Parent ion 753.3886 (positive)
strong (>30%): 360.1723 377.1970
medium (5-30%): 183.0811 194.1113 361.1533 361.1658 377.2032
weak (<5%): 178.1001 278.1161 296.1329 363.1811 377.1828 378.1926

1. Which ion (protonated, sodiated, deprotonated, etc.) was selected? [2M+H]+
2. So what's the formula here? C22H24N4O2
3. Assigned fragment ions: 377.1970 C22H25N4O2+; 361.1658 C21H21N4O2+; 360.1723 C22H22N3O2+; 183.0811 C13H11O+
4. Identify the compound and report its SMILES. Cn1cc(C2NC(=O)CCC2NCc2cccc(Oc3ccccc3)c2)cn1
5. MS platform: Bruker timsTOF Pro 2
6. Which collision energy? 40 eV
7. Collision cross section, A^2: 274.4
